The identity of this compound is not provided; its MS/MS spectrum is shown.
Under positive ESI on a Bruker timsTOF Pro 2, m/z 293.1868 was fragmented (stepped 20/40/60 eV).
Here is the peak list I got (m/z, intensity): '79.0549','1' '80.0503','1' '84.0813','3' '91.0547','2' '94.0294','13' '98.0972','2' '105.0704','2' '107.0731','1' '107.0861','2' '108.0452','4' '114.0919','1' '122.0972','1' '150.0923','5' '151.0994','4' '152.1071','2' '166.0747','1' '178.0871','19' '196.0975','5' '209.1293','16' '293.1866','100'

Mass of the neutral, [M+H]+ basis: 293.1868 - 1.0073 = 292.1795 Da
With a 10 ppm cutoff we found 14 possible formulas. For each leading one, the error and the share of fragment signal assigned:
C9H24N8OS +0.5 ppm, 64%
C16H24N2O3 +2.8 ppm, 100%
C11H25ClN6O +5.8 ppm, 55%
C9H21FN8O2 +8.1 ppm, 70%
Best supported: C16H24N2O3, mass error +2.8 ppm, RDBE 6.
Assigned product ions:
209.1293 C11H17N2O2+, loss of C5H8O
178.0871 C10H12NO2+, loss of C6H13NO
151.0994 C9H13NO+, loss of C7H12NO2
150.0923 C9H12NO+, loss of C7H13NO2
108.0452 C6H6NO+, loss of C10H19NO2
94.0294 C5H4NO+, loss of C11H21NO2
Fragment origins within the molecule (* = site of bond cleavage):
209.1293 *N(C)C(=O)c1cc(O)nc(CC(C)C)c1
178.0871 *C(=O)c1cc(O)nc(CC(C)C)c1
151.0994 *c1cc(O)nc(CC(C)C)c1
150.0923 *c1cc(O)nc(CC(C)C)c1
Thus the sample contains 2-hydroxy-N-methyl-6-(2-methylpropyl)-N-{[(2S)-oxolan-2-yl]methyl}pyridine-4-carboxamide (C16H24N2O3), drawn as C(c1cc(C(=O)N(C)CC2CCCO2)cc(O)n1)C(C)C.
